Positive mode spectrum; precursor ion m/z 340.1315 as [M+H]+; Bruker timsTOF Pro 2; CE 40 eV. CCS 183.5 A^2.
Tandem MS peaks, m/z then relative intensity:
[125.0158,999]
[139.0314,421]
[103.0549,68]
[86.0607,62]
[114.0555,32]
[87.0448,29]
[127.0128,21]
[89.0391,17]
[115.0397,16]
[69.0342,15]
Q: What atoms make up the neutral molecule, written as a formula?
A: C17H22ClNO4
Q: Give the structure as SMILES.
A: O=C(NC(c1ccc(Cl)cc1)C(C)CC)C1CCC(C(=O)O)O1
